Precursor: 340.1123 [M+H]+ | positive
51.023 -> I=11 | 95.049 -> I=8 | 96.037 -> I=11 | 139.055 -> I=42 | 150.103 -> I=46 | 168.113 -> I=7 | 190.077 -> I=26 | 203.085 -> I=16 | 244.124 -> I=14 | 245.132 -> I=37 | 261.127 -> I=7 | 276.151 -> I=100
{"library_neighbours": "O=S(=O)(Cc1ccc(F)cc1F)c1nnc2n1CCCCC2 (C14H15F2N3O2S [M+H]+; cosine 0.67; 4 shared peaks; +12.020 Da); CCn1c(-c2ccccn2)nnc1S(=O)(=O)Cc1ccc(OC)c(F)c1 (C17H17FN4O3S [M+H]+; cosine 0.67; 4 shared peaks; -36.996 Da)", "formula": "C15H18FN3O3S", "rdbe": "8", "smiles": "COc1ccc(CS(=O)(=O)c2nnc3n2CCCCC3)cc1F", "instrument": "Orbitrap ID-X, MSn scans merged into one pseudo-MS2", "collision_energy": "NCE 15/20/40/60 merged"}
